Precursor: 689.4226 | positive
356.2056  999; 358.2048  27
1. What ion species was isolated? [2M+Na]+
2. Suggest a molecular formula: C17H27N5O2
3. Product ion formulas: 356.2056 C17H27N5NaO2+
4. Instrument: Bruker timsTOF Pro 2
5. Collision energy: 20 eV
6. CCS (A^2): 260.2
